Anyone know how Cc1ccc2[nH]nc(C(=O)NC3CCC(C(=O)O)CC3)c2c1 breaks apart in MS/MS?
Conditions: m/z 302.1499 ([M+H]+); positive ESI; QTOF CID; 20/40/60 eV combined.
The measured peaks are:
<peak_mz>159.056 302.150 176.083 104.050 131.061 77.039 81.070 103.055 284.140</peak_mz>
<y>999 142 109 105 51 45 37 21 21</y>
